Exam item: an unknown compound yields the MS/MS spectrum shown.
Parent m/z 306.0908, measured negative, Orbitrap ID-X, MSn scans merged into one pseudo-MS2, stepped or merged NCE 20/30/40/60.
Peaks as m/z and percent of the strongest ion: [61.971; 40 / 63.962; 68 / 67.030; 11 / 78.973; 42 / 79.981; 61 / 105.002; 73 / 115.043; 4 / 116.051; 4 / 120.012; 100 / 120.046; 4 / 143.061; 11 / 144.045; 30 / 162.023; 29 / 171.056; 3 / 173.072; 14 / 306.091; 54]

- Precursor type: [M-H]-
- Formula: C14H17N3O3S
- Functional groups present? alcohol; sulfonamide; benzene ring; pyrazole
- Structural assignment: O=S(=O)(NCC(O)c1ccc(-n2cccn2)cc1)C1CC1
